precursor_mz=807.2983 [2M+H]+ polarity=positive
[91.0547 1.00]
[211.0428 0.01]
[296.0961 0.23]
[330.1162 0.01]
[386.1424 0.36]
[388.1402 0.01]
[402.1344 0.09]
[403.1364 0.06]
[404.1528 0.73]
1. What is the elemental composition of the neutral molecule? C21H25NO5S
2. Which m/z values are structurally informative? 91.0547 = benzyl/tropylium
3. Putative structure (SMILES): CC(CN(Cc1ccccc1)C(=O)c1ccc(S(=O)(=O)C(C)C)cc1)C(=O)O
4. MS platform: Bruker timsTOF Pro 2
5. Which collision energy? 40 eV
6. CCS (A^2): 279.9
